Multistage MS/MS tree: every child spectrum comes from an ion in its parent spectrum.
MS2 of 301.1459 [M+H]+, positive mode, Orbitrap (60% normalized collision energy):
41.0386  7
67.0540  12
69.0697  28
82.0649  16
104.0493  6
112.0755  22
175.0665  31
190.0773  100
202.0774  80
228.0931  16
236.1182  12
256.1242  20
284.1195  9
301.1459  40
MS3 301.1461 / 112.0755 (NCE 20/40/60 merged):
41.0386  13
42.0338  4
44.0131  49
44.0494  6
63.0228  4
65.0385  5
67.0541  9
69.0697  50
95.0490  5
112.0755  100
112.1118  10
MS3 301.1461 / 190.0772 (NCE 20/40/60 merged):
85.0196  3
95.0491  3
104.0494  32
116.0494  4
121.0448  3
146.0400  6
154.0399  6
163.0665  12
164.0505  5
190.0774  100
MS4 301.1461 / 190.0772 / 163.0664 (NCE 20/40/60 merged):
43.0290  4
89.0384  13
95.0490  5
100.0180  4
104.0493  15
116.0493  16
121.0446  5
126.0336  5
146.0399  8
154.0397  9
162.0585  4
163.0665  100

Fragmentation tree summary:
C16H18FN4O+, minus C10H8FN3 gives C6H10NO+
C16H18FN4O+, minus C6H9NO gives C10H9FN3+, minus CHN gives C9H8FN2+
What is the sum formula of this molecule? C16H17FN4O
Structure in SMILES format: C1CC(C(=O)Nc2ncnc(-c3ccccc3)c2F)CCN1
